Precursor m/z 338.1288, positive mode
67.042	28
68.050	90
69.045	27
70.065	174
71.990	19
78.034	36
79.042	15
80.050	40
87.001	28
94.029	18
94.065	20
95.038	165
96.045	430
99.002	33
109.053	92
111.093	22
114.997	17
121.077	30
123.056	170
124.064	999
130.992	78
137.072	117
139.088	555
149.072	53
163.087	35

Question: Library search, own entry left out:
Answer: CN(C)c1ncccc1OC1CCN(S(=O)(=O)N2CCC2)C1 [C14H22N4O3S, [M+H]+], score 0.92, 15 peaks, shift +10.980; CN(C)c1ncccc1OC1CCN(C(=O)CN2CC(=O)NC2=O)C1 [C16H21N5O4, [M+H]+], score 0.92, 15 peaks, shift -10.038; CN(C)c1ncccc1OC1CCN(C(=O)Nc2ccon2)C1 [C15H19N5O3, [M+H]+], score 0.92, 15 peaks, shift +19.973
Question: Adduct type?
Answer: [M+H]+
Question: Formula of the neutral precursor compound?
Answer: C14H19N5O3S
Question: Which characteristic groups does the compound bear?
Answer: sulfonamide; pyridine; pyrrolidine; imidazole
Question: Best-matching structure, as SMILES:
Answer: CN(C)c1ncccc1OC1CCN(S(=O)(=O)c2c[nH]cn2)C1
Question: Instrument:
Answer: Bruker timsTOF Pro 2
Question: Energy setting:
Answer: 60 eV
Question: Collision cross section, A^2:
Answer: 170.3
